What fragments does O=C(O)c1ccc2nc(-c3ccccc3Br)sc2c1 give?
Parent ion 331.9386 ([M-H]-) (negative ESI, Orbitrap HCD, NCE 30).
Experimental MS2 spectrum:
s (over 30%): m/z 78.9181
m (5 to 30%): m/z 134.0059, 287.9469
